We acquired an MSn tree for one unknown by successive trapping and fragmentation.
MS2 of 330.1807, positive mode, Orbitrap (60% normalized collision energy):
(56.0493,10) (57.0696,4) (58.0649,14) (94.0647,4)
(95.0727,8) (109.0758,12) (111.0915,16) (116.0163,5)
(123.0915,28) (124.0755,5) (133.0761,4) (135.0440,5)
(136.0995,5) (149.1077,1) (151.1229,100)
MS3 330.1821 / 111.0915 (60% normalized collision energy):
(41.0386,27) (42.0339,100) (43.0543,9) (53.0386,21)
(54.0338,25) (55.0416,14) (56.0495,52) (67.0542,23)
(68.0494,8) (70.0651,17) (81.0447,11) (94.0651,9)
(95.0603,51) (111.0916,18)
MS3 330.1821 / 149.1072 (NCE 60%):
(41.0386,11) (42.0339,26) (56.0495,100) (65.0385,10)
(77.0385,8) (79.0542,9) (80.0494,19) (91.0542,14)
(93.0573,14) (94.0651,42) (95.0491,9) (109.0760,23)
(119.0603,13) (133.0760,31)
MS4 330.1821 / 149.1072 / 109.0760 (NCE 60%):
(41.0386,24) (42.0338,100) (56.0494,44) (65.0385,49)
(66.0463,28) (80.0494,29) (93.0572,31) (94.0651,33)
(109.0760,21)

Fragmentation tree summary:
C18H24N3O3+, minus C12H13NO3 gives C6H11N2+
C18H24N3O3+, minus C9H11NO3 gives C9H13N2+, minus C3H4 gives C6H9N2+
1. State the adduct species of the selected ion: [M+H]+
2. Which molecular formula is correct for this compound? C18H23N3O3
3. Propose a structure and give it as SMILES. CCC(NC(=O)Cc1cccc(C(=O)O)c1)c1c(C)nn(C)c1C
